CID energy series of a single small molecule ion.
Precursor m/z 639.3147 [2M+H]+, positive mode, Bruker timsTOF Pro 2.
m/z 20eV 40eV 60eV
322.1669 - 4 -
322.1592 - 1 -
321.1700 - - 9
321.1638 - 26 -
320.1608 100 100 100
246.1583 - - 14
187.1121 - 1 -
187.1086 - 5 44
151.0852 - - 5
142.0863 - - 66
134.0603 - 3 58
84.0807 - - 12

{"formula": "C16H21N3O4", "smiles": "Cc1ccncc1CC(=O)NC1CCCCN(CC(=O)O)C1=O"}
